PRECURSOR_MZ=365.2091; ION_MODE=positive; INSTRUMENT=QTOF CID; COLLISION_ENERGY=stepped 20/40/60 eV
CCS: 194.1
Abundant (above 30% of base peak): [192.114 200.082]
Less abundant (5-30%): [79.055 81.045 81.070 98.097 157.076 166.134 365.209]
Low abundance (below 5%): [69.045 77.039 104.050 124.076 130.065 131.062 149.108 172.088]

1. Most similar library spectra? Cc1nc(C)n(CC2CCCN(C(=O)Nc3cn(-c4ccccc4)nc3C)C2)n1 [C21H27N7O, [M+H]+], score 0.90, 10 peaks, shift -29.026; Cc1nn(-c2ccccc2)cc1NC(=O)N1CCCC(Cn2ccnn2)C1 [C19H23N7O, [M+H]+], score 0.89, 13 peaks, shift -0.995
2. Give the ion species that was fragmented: [M+H]+
3. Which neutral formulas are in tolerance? C22H27F3O (+1.2 ppm), C20H24N6O (+1.8 ppm), C19H28F4O2 (-2.0 ppm); 43 CHNOPSFCl formulas within 10 ppm
4. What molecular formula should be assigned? C20H24N6O
5. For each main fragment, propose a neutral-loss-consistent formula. 200.082 C11H10N3O+, 192.114 C10H14N3O+, 98.097 C6H12N+
6. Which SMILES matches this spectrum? Cc1nn(-c2ccccc2)cc1NC(=O)N1CCC(Cn2cccn2)CC1
7. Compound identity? N-(3-methyl-1-phenyl-1H-pyrazol-4-yl)-4-[(1H-pyrazol-1-yl)methyl]piperidine-1-carboxamide
